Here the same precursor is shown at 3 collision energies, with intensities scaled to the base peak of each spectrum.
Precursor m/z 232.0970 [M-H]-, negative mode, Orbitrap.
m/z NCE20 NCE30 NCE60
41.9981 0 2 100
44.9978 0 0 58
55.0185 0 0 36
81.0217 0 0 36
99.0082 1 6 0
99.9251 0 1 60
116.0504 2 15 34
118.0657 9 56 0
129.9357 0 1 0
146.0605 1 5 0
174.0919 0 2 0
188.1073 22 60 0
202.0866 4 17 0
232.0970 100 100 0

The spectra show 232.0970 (C13H14NO3-) as the strongest signal at low energy, with 41.9981 (CNO-) taking its place at high energy.
FRAGMENTS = 202.0866 C12H12NO2-, 188.1073 C12H14NO-, 118.0657 C8H8N-, 116.0504 C8H6N-, 81.0217 C4H3NO-, 55.0185 C3H3O-, 44.9978 CHO2-, 41.9981 CNO-
FORMULA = C13H15NO3
SMILES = Cc1ccc(CN2CC(C(=O)O)CC2=O)cc1
